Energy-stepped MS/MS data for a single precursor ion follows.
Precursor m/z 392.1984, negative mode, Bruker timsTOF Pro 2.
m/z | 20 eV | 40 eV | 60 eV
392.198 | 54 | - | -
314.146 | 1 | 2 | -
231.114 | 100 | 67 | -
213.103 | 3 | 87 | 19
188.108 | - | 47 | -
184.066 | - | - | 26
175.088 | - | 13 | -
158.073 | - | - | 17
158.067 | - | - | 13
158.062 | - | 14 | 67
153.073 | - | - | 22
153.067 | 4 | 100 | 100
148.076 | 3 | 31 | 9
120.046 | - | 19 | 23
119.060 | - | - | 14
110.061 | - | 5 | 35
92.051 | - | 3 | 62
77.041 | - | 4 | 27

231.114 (C13H15N2O2-) rules the low-energy spectrum, and 153.067 (C7H9N2O2-) rules the high-energy one.
{"adduct": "[M-H]-", "fragments": "231.114 C13H15N2O2-, 213.103 C13H13N2O-, 188.108 C12H14NO-, 184.066 C11H8N2O-, 175.088 C10H11N2O-, 158.062 C10H8NO-, 153.067 C7H9N2O2-, 148.076 C9H10NO-", "formula": "C23H27N3O3", "smiles": "CCNC(=O)c1ccc(CNC(=O)C2CCCCN2C(=O)c2ccccc2)cc1"}
